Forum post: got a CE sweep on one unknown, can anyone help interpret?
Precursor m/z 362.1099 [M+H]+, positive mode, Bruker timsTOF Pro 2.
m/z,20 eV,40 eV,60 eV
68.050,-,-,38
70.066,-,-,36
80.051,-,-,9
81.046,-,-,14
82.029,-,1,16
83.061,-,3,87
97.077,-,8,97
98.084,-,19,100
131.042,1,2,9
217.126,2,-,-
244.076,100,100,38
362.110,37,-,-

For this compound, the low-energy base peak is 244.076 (C9H14N3O3S+) and the high-energy base peak is 98.084 (C5H10N2+).
fragments: 244.076 C9H14N3O3S+, 98.084 C5H10N2+, 97.077 C5H9N2+, 83.061 C4H7N2+, 70.066 C4H8N+, 68.050 C4H6N+
formula: C13H17F2N5O3S
smiles: O=S(=O)(Cc1ccon1)N1CCN(Cc2nccn2C(F)F)CC1
